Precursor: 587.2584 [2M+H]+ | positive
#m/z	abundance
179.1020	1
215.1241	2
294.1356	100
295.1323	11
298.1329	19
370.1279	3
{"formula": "C15H19NO5", "fragments": "294.1356 C15H20NO5+", "smiles": "CC(C)CN(CCC(=O)O)C(=O)c1cccc2c1OCO2", "instrument": "Bruker timsTOF Pro 2", "collision_energy": "20 eV", "ccs": "226.1"}
